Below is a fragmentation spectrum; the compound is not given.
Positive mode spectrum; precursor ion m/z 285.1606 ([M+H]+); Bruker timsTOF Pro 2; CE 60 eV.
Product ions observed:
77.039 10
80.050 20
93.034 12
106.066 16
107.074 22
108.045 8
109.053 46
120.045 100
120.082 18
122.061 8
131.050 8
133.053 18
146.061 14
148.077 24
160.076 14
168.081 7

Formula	C17H20N2O2
Smiles	Cc1cccnc1CN1CC(C)(CO)Oc2ccccc21
